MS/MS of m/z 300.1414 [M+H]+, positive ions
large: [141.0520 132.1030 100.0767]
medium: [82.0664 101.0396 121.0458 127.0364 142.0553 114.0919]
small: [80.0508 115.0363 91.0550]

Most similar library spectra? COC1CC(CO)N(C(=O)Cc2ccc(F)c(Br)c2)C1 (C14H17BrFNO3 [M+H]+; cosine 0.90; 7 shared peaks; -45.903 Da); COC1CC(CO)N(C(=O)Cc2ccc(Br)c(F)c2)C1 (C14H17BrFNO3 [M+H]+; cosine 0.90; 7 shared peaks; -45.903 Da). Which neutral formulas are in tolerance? C10H17N7O4 (-0.3 ppm), C8H19F2N7OS (+0.5 ppm), C15H19F2NO3 (+2.8 ppm), C12H24Cl2FN3 (+3.3 ppm); 27 CHNOPSFCl formulas within 10 ppm. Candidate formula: C15H19F2NO3. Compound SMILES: COC1CC(CO)N(C(=O)CCc2cccc(F)c2F)C1. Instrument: Bruker timsTOF Pro 2. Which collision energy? 40 eV. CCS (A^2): 161.8.
